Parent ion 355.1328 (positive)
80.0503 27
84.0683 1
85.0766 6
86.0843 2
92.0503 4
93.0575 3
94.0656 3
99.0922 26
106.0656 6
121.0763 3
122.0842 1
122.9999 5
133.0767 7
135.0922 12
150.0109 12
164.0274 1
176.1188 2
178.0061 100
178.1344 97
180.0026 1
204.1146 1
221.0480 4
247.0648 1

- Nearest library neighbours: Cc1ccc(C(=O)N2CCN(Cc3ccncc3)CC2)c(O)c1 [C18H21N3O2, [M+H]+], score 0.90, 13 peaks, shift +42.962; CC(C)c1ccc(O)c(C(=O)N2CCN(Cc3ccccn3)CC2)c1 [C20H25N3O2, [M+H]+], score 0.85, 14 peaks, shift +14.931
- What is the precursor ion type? [M+H]+
- Calculate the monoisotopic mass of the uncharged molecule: 354.1247
- Possible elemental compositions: C19H19ClN4O (+2.2 ppm), C9H16F6N6O2 (+4.6 ppm), C16H22F4O2S (-6.0 ppm), C15H25Cl2FN2O2 (-6.2 ppm); 91 CHNOPSFCl formulas within 10 ppm
- MolecularFormula: C19H19ClN4O
- Seeing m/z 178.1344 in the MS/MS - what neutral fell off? C9H4ClNO
- Structure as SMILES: O=C(c1cc2cc(Cl)ccc2[nH]1)N1CCN(Cc2ccncc2)CC1
- Which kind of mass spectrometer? Bruker timsTOF Pro 2
- Collision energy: 40 eV
- Collision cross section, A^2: 199.5
